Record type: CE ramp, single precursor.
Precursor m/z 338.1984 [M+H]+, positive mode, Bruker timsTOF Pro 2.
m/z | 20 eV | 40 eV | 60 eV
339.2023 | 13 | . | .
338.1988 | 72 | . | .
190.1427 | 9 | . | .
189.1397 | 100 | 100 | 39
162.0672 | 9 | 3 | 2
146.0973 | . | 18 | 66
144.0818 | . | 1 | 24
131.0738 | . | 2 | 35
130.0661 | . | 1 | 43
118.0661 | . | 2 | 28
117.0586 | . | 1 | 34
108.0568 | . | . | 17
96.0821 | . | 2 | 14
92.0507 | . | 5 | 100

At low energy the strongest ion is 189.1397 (C12H17N2+), but at high energy 92.0507 (C6H6N+) outgrows it.
Question: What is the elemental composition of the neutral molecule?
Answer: C19H23N5O
Question: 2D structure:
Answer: c1c(-c2cc(CN3CCC(Cc4cccnc4)CC3)on2)cnn1C
